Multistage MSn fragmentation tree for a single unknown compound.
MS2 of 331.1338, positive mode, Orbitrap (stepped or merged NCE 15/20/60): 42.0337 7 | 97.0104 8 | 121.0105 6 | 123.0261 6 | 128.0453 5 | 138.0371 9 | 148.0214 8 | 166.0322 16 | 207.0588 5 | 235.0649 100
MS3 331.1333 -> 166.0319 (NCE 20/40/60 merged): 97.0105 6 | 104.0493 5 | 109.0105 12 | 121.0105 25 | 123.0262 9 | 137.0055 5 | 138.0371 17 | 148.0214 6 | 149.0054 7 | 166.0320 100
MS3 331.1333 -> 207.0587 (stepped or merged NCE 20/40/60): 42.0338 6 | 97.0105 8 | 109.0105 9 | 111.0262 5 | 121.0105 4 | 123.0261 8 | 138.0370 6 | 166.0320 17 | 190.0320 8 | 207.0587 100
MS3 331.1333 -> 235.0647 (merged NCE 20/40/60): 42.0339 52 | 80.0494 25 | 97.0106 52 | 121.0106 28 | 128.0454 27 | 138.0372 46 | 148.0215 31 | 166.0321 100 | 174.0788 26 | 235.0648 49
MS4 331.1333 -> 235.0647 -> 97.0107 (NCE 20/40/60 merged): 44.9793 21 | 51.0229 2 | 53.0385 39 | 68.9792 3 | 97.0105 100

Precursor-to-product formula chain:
C15H19N6OS+ -(C5H8N2)-> C10H11N4OS+ -(C5H6N4O)-> C5H5S+
ADDUCT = [M+H]+
FORMULA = C15H18N6OS
SMILES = Cc1cc(C)n(C(CNC(=O)c2cn(C)nn2)c2cccs2)n1
